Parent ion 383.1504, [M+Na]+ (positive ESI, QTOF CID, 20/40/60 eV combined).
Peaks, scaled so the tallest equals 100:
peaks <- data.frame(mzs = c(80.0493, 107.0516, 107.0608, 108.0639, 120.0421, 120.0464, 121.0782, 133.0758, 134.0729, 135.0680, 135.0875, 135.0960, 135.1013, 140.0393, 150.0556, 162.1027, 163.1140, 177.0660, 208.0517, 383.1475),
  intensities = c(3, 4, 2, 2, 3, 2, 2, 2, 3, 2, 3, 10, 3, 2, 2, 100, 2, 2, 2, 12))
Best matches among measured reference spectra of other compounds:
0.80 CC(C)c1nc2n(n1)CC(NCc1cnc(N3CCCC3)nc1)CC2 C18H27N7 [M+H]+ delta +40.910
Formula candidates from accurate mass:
C18H24N4O2S (-2.3 ppm), C18H21FN4O3 (+3.9 ppm), C11H29N4O5PS (+4.3 ppm), C16H31Cl2FO3 (-6.2 ppm), C16H21ClN8 (+9.5 ppm); 74 CHNOPSFCl formulas within 10 ppm
Give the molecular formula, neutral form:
C18H24N4O2S
Chemical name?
3-(dimethylamino)-4-methyl-N-[6-(pyrrolidin-1-yl)pyridin-3-yl]benzene-1-sulfonamide
Canonical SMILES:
Cc1ccc(S(=O)(=O)Nc2ccc(N3CCCC3)nc2)cc1N(C)C
